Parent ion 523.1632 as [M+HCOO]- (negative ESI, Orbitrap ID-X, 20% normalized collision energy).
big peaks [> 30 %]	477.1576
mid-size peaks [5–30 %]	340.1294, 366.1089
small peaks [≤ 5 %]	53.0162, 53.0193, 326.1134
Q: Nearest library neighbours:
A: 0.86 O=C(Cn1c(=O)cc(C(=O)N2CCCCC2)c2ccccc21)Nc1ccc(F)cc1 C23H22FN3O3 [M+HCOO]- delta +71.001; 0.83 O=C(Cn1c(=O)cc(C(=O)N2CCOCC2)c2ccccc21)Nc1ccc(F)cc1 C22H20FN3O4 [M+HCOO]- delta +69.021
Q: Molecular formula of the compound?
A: C25H23FN4O5
Q: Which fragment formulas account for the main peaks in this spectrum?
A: 477.1576 C25H22FN4O5-, 366.1089 C19H16N3O5-, 340.1294 C18H18N3O4-, 326.1134 C17H16N3O4-
Q: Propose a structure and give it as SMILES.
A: COc1ccc(CCn2c(=O)c3ncccc3n(CC(=O)Nc3ccc(F)cc3)c2=O)cc1OC
